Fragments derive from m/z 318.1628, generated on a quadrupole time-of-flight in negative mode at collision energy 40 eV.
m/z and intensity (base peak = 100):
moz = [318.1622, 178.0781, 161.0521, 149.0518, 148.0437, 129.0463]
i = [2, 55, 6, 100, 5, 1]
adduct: [M-H]-
formula: C17H22FN3O2
precursor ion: C17H21FN3O2-
fragments: 178.0781 C9H9FN3-, 161.0521 C9H6FN2-, 149.0518 C8H6FN2-
smiles: CC1(C)CC(C(=O)NCCc2nc3cc(F)ccc3[nH]2)CCO1
